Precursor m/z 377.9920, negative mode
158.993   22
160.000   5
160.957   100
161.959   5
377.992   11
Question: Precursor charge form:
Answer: [M-H]-
Question: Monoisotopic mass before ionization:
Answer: 378.9983
Question: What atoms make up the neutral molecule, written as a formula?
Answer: C13H15Cl2N3O2S2
Question: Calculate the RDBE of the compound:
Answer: 7
Question: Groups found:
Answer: alcohol; thioether; benzene ring; aryl chloride
Question: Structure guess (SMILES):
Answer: C(O)(COc1ccc(Cl)cc1Cl)CSc1nnc(NCC)s1
Question: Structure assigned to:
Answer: 1-(2,4-dichlorophenoxy)-3-{[5-(ethylamino)-1,3,4-thiadiazol-2-yl]sulfanyl}propan-2-ol
Question: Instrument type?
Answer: Bruker timsTOF Pro 2
Question: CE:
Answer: 20 eV
Question: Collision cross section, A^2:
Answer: 180.6
